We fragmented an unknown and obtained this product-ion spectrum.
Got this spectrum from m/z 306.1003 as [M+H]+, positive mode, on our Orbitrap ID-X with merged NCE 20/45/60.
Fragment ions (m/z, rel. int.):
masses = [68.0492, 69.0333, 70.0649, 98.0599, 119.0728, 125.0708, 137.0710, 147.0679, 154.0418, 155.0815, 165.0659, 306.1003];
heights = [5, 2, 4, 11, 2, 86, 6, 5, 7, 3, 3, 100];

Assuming [M+H]+, what neutral mass results? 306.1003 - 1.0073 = 305.0930 Da.
Taking C15H16ClN3O2 from the 22 candidates at 5 ppm (-0.3 ppm error, RDBE 9).
Top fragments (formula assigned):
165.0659 C8H9N2O2+, loss of C7H8ClN
154.0418 C8H9ClN+, loss of C7H8N2O2
137.0710 C7H9N2O+, loss of C8H8ClNO
125.0708 C6H9N2O+, loss of C9H8ClNO
ID: n1(CC(=O)Nc2ccc(C)c(Cl)c2)cnc(C)c(C)c1=O  FORMULA: C15H16ClN3O2
